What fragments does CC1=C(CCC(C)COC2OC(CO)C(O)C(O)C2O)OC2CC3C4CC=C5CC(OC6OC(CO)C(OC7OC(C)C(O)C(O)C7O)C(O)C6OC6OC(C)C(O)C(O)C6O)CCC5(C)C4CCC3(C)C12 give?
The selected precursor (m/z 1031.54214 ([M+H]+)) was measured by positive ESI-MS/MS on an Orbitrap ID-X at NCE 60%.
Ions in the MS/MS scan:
strong (>30%): 71.04922 83.04932 85.02854 105.07018 157.10208
medium (5-30%): 133.10185 145.10144 147.11699
